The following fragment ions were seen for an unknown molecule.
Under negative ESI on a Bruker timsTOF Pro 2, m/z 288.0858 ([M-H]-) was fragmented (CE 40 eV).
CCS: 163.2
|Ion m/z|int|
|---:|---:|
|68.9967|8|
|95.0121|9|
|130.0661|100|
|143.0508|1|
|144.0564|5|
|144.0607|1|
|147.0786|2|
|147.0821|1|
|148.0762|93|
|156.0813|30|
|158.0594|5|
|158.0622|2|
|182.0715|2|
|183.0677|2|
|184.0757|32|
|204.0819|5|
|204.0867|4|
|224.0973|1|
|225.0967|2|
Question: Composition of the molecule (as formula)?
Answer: C13H14F3NO3
Question: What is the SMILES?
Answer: Cc1ccc(C)c(C(=O)NC(CC(=O)O)C(F)(F)F)c1
